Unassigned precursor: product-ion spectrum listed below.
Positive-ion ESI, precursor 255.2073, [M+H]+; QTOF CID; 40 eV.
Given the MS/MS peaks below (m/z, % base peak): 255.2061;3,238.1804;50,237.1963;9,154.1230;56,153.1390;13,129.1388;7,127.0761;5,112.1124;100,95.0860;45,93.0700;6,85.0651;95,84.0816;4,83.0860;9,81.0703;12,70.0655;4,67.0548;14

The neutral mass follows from [M+H]+ as 255.2073 - 1.0073 = 254.2000 Da.
2 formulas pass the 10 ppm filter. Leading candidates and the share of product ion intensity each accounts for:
C14H26N2O2 +2.3 ppm, 100%
C7H23FN8O +8.4 ppm, 4%
m/z 153.1390 fits C9H17N2+ from C14H26N2O2 but has no sub-formula in C7H23FN8O.
C14H26N2O2 explains the most fragment signal, so it is taken as the formula (+2.3 ppm, 3 rings plus double bonds).
Diagnostic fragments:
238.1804 C14H24NO2+, loss of ammonia (H3N)
154.1230 C9H16NO+, loss of C5H11NO
153.1390 C9H17N2+, loss of C5H10O2
112.1124 C7H14N+, loss of C7H13NO2
95.0860 C7H11+, loss of C7H16N2O2
85.0651 C5H9O+, loss of C9H18N2O
67.0548 C5H7+, loss of C9H20N2O2
Explained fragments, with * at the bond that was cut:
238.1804 *CC1C(C)CCCN1C(=O)CC1CCCCO1
154.1230 *CC(=O)N1CCCC(C)C1C*
85.0651 *C1CCCCO1
67.0548 *CCCC(*)C
Assigned: 1-[2-(aminomethyl)-3-methylpiperidin-1-yl]-2-(oxan-2-yl)ethan-1-one / C14H26N2O2 / C1CCC(C)C(CN)N1C(=O)CC1CCCCO1
